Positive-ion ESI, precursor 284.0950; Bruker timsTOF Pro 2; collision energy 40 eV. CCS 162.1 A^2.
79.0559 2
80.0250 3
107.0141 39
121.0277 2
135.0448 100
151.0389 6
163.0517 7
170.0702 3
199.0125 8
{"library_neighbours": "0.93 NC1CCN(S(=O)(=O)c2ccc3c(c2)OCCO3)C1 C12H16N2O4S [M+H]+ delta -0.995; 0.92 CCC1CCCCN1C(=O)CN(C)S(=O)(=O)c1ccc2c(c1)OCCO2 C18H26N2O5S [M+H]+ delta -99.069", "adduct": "[M+H]+", "formula": "C13H17NO4S", "smiles": "O=S(=O)(NC1CCCC1)c1ccc2c(c1)OCCO2"}
